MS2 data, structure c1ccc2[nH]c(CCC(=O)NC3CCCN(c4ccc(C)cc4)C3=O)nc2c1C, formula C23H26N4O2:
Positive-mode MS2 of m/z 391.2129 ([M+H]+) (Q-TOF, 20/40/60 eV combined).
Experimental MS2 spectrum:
**tall (above 30% of base peak)** 187.087 [C11H11N2O+] 391.214 [C23H27N4O2+] 145.077 [C9H9N2+] 160.113 [C11H14N+]
**medium (5-30%)** 205.134 [C12H17N2O+] 159.092 [C10H11N2+]
**short (below 5%)** 118.065 [C8H8N+] 171.092 [C11H11N2+]
CCS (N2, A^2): 193.2
